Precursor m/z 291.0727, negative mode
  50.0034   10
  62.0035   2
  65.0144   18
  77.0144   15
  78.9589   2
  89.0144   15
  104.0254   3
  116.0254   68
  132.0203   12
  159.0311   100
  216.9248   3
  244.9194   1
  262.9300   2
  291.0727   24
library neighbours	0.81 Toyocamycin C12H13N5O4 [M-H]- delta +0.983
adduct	[M-H]-
formula	C12H12N4O5
neutral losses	C5H8O4 (an anhydropentose) to 159.0311
class	Nucleosides, nucleotides, and analogues / Pyrrolopyrimidine nucleosides and nucleotides
smiles	N#Cc1cn(C2OC(CO)C(O)C2O)c2nc[nH]c(=O)c12
name	Jaspamycin
instrument	Orbitrap ID-X, MSn scans merged into one pseudo-MS2
collision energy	stepped or merged NCE 20/30/40/60
